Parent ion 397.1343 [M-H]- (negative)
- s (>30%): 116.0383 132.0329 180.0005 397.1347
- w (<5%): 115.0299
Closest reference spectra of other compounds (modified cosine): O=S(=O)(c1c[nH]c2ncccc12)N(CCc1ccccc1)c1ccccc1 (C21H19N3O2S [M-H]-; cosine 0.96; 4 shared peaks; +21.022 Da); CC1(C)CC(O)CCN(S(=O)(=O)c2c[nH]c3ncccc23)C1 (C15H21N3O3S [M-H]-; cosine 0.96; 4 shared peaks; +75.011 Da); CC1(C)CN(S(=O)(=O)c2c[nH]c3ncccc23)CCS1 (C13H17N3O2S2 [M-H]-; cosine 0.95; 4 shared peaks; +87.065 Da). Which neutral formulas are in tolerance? C14H27ClF4N2O2S (-0.5 ppm), C15H25F2N2O6P (-0.6 ppm), C20H22N4O3S (+0.8 ppm), C15H23ClN8OS (+2.9 ppm), C14H25Cl2FN6O2 (+3.9 ppm); 145 CHNOPSFCl formulas within 10 ppm. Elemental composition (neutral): C20H22N4O3S. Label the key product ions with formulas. 180.0005 C7H4N2O2S-; 116.0383 C7H4N2-; 115.0299 C7H3N2-. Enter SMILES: O=C(NCC1CCCCN1S(=O)(=O)c1c[nH]c2ncccc12)c1ccccc1. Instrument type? Bruker timsTOF Pro 2. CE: 40 eV. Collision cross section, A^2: 191.0.
